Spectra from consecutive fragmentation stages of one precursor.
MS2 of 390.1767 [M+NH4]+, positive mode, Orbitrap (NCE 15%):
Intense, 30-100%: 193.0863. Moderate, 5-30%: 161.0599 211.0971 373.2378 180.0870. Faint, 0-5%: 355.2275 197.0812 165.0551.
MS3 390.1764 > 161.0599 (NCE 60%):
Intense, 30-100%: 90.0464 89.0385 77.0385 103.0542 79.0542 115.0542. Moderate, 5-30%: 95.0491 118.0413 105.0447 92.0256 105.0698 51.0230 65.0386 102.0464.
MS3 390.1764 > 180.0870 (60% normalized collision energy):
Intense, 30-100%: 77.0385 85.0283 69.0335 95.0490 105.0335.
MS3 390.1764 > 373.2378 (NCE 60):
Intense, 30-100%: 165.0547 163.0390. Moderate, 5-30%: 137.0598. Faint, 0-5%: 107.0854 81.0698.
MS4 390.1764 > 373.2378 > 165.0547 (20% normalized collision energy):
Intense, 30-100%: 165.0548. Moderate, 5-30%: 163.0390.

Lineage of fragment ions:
C17H28NO9+ -(C7H19NO7)-> C10H9O2+
FORMULA: C17H24O9
CLASS: Organic oxygen compounds > Organooxygen compounds > Carbohydrates and carbohydrate conjugates
NAME: Syringin
SMILES: COc1cc(C=CCO)cc(OC)c1OC1OC(CO)C(O)C(O)C1O
